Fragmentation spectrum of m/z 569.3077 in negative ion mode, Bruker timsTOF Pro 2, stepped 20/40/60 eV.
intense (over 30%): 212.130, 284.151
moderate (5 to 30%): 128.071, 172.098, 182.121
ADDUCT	[2M-H]-
FORMULA	C14H23NO5
FRAGMENTS	284.151 C14H22NO5-; 212.130 C11H18NO3-; 172.098 C8H14NO3-; 128.071 C6H10NO2-
SMILES	O=C(O)CCN(CC1CCCO1)C(=O)C1CCCOC1
